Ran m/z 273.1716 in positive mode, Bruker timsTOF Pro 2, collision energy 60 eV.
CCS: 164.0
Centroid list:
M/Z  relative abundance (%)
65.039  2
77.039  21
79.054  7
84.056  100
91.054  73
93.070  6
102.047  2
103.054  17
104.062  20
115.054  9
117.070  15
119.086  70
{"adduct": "[M+H]+", "formula": "C15H20N4O", "smiles": "Cc1ccc(C)c(CC(=O)N(C)Cc2ncnn2C)c1"}
